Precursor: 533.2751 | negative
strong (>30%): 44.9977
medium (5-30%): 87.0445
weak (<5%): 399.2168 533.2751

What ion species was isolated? [M+HCOO]-. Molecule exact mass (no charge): 488.2774. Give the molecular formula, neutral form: C28H40O7. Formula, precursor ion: C29H41O9-. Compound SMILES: CCCC(=O)OC1(C(=O)COC(=O)CC)CCC2C3CCC4=CC(=O)CCC4(C)C3C(O)CC21C. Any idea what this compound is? Hydrocortisone buteprate. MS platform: Orbitrap ID-X. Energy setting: NCE 15%.
